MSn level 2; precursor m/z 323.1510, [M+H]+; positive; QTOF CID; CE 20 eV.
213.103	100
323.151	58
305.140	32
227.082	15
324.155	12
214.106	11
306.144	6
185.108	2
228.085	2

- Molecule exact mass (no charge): 322.1430
- Which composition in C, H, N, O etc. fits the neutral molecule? C18H18N4O2
- Give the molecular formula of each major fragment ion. 305.140 C18H17N4O+; 227.082 C13H11N2O2+; 213.103 C13H13N2O+
- Structure, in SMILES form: Cc1cc(C)n(Cc2cccc(C(=O)Nc3cnccc3O)c2)n1
